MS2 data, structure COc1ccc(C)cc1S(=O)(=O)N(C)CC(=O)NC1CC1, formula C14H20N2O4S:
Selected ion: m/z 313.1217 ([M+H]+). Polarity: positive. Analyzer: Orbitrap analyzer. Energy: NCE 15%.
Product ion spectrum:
44.0490 (12), 185.0265 (6), 191.0481 (4), 203.0370 (14), 228.0688 (100), 313.1212 (8)
